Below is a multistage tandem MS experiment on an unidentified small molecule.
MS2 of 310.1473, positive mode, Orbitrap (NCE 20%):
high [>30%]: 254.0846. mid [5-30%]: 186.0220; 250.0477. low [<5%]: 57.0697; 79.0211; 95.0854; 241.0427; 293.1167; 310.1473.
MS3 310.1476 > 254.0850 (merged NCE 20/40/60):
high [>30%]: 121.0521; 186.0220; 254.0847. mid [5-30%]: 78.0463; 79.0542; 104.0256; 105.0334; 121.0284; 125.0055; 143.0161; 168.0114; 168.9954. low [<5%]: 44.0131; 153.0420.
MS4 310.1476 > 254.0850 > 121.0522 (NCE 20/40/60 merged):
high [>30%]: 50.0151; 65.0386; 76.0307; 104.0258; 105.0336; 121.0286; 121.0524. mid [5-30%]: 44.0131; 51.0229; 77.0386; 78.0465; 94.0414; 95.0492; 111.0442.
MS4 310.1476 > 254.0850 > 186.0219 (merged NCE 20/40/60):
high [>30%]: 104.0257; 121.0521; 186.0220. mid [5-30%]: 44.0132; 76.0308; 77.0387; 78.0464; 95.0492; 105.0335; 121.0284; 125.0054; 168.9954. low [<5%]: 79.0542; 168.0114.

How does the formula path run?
C16H24NO3S+ -(C4H8)-> C12H16NO3S+ -(C5H9O2S)-> C7H7NO+
C16H24NO3S+ -(C4H8)-> C12H16NO3S+ -(C5H8)-> C7H8NO3S+
Q: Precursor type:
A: [M+H]+
Q: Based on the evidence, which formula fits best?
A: C16H23NO3S
Q: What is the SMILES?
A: c1(C(=O)NC(C)(C)C)ccc(S(=O)(=O)C2CCCC2)cc1
